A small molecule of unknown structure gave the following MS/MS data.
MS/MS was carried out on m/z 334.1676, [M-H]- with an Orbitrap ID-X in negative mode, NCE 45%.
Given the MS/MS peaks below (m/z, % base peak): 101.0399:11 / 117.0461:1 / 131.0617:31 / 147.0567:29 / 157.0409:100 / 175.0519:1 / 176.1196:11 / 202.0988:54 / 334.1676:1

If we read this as [M-H]-, the neutral should be 334.1676 + 1.0073 = 335.1749 Da.
Candidates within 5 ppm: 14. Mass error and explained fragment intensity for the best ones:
C11H23ClFN9 -0.1 ppm, 70%
C19H21N5O +0.8 ppm, 100%
C16H22FN5O2 -2.6 ppm, 100%
C17H26N3O2P -4.1 ppm, 100%
C18H26ClN3O -4.7 ppm, 100%
Tied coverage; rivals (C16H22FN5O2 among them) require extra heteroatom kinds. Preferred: C19H21N5O, +0.8 ppm, RDBE 12.
Consistent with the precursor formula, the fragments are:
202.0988 C11H12N3O-, loss of C8H8N2
176.1196 C10H14N3-, loss of C9H6N2O
157.0409 C9H5N2O-, loss of C10H15N3
131.0617 C8H7N2-, loss of C11H13N3O
Fragment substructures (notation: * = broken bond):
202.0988 *C(=O)Nc1cc(C2CC3CCC2C3)[nH]n1
176.1196 *Nc1cc(C2CC3CCC2C3)[nH]n1
157.0409 *C(=O)Cc1[nH]nc2ccccc12
131.0617 *Cc1[nH]nc2ccccc12
All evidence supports C19H21N5O with the connectivity O=C(Cc1[nH]nc2ccccc12)Nc1cc(C2CC3CCC2C3)[nH]n1.
